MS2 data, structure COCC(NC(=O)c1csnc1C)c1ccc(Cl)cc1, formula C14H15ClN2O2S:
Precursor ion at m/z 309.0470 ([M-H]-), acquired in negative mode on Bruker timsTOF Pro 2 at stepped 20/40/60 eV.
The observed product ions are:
{[277.020:100] (C13H10ClN2OS-);[261.997:28] (C12H7ClN2OS-);[98.006:28] (C4H4NS-);[246.974:18] (C11H4ClN2OS-);[309.045:9] (C14H14ClN2O2S-);[140.018:6] (C6H6NOS-);[278.017:3];[141.013:2] (C5H5N2OS-)}
Ion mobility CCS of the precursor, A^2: 191.0
